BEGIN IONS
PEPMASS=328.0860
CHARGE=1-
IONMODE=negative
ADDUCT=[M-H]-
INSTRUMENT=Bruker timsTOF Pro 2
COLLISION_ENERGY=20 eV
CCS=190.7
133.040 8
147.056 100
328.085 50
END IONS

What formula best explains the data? C17H16ClN3O2
Determine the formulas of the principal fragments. 147.056 C8H7N2O-; 133.040 C7H5N2O-
Compound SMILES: Cc1cc(C)c(NC(=O)Cn2ccc(C)c(C#N)c2=O)c(Cl)c1
